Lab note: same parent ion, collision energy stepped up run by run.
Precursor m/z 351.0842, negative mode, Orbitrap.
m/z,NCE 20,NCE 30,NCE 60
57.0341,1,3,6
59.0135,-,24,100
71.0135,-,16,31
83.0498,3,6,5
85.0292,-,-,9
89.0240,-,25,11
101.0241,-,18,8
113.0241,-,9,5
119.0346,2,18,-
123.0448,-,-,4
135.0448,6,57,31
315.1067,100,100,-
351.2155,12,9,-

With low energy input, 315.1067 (C14H19O8-) is the prominent product ion; with high energy input, 59.0135 (C2H3O2-) is.
What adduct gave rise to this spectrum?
[M+Cl]-
Q: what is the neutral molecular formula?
C14H20O8
What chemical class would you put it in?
Organic oxygen compounds > Organooxygen compounds > Carbohydrates and carbohydrate conjugates
NPClassifier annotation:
Shikimates and Phenylpropanoids > Phenylethanoids (C6-C2) > Phenylethanoids
Give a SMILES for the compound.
C(COC1OC(CO)C(O)C(O)C1O)c1ccc(O)c(O)c1
Which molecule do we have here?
dopaol beta-D-glucoside
Source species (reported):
Sargentodoxa cuneata, Marchantia polymorpha, Aconitum napellus and others
